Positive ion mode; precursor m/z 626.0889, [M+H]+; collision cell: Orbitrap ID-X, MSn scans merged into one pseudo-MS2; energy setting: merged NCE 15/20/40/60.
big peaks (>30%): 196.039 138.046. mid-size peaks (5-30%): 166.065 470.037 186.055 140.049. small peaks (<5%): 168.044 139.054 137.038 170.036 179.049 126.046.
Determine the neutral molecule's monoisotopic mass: 625.0815. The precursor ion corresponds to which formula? C26H18ClF9N3O3+. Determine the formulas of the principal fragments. 168.044 C11H6NO+, 166.065 C12H8N+, 140.049 C10H6N+, 139.054 C11H7+, 137.038 C11H5+. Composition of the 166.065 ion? C12H8N+. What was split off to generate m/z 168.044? C15H12ClF9N2O2. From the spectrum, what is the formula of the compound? C26H17ClF9N3O3. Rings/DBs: 15. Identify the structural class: Benzenoids > Naphthalenes > Naphthalenecarboxylic acids and derivatives. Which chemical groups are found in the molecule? amide; benzene ring; trifluoromethyl; aryl chloride. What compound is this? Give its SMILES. O=C(CNC(=O)c1ccc(C2=NOC(c3cc(Cl)cc(C(F)(F)F)c3)(C(F)(F)F)C2)c2ccccc12)NCC(F)(F)F. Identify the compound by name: Afoxolaner.
